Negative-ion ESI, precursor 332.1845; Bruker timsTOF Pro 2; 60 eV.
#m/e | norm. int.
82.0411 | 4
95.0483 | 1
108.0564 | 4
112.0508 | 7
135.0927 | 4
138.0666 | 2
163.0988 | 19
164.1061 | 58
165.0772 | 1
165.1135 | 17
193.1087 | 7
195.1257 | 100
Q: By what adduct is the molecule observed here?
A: [M-H]-
Q: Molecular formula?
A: C15H23N7O2
Q: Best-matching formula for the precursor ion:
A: C15H22N7O2-
Q: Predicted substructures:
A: methoxy, urea, piperidine, pyrazole
Q: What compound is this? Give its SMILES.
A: O(C)Cc1nc(C2CCCCN2C(=O)NCc2ccnn2C)n[nH]1
Q: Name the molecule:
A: 2-[5-(methoxymethyl)-1H-1,2,4-triazol-3-yl]-N-[(1-methyl-1H-pyrazol-5-yl)methyl]piperidine-1-carboxamide
